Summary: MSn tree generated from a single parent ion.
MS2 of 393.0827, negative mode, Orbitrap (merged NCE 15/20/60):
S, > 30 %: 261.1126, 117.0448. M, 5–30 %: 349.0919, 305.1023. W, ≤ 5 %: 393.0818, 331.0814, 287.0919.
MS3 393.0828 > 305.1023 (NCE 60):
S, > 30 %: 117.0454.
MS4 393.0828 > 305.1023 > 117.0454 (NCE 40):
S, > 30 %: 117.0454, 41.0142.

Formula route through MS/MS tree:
C19H13N4O6- -(C2O4)-> C17H13N4O2-
{"adduct": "[M-H]-", "formula": "C19H14N4O6", "smiles": "O=C(O)c1cc(Nc2ccccc2C(=O)O)nc(Nc2ccccc2C(=O)O)n1"}
